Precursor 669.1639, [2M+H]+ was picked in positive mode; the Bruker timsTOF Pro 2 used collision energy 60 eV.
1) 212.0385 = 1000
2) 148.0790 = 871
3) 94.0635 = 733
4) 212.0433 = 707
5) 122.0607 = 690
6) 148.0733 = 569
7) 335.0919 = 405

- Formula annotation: C13H16F2N2O4S
- Substructures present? amide; sulfonamide; benzene ring
- Assigned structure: C(C)(=O)N(C)c1ccc(S(=O)(=O)N2CC(OC(F)F)C2)cc1
